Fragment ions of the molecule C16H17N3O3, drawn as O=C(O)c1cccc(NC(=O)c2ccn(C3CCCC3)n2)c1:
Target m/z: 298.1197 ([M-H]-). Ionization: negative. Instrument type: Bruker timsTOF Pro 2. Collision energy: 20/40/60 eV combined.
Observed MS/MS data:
67.031 (3) C3H3N2- | 92.051 (12) C6H6N- | 186.067 (100) C10H8N3O- | 254.131 (6) C15H16N3O- | 298.120 (91) C16H16N3O3-
Collision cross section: 183.2
